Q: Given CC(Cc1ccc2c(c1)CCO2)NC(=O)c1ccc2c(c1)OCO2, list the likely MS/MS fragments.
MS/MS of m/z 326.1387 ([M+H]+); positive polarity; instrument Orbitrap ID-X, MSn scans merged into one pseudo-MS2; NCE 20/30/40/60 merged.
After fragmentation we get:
65.0385 732
77.0384 103
79.0541 123
91.0541 71
95.0490 68
103.0541 91
105.0697 140
115.0541 42
117.0697 53
120.0568 40
121.0282 277
133.0646 698
146.0724 43
149.0232 999
161.0960 785
326.1381 130
